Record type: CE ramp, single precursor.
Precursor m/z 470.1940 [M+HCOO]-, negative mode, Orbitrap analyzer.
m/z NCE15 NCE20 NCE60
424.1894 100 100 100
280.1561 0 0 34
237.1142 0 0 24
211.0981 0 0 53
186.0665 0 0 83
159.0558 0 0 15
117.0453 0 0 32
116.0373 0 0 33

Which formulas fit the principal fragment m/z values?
424.1894 C24H22N7O-; 280.1561 C16H18N5-; 237.1142 C14H13N4-; 211.0981 C12H11N4-; 186.0665 C10H8N3O-; 159.0558 C9H7N2O-; 117.0453 C7H5N2-; 116.0373 C7H4N2-
Based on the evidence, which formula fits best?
C24H23N7O
Elucidated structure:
O=C(c1ccc2nc[nH]c2c1)N1CCN(c2nc(-c3ccccn3)nc3c2CCC3)CC1
